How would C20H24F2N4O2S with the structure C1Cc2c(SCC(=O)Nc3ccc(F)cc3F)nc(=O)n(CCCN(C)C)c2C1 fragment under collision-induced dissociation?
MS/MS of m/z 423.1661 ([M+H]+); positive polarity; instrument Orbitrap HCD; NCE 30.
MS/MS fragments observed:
(58.0649 5%)[C3H8N+]  (84.0805 100%)[C5H10N+]  (86.0961 89%)[C5H12N+]  (249.0689 2%)[C12H13N2O2S+]  (294.1270 14%)[C14H20N3O2S+]  (378.1079 17%)[C18H18F2N3O2S+]  (423.1653 3%)[C20H25F2N4O2S+]
